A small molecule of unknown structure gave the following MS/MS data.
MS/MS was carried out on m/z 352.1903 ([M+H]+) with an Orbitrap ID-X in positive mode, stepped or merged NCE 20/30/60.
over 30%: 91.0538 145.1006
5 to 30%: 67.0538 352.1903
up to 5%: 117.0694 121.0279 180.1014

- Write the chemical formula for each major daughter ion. 180.1014 C10H14NO2+, 145.1006 C11H13+, 91.0538 C7H7+, 67.0538 C5H7+
- what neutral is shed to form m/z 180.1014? C12H12O
- Suggest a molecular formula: C22H25NO3
- Double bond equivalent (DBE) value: 11
- Can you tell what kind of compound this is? Benzene and substituted derivatives / Phenylacetamides
- SMILES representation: CC(NC(=O)C1(c2ccccc2)CCCC1)C1COc2ccccc2O1
